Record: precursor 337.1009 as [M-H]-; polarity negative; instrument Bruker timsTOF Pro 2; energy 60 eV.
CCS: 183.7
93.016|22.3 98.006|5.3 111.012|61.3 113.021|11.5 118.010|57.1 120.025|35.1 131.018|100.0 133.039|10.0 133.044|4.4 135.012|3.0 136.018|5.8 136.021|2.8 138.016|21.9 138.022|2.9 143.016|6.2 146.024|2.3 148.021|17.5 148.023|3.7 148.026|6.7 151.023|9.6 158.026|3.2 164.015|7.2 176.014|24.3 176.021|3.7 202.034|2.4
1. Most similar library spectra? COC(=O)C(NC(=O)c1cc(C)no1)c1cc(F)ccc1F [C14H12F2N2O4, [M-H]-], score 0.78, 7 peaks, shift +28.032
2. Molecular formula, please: C16H16F2N2O4
3. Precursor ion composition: C16H15F2N2O4-
4. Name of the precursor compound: methyl 2-(2,4-difluorophenyl)-2-{[3-(propan-2-yl)-1,2-oxazol-5-yl]formamido}acetate
5. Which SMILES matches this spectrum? COC(=O)C(NC(=O)c1cc(C(C)C)no1)c1ccc(F)cc1F
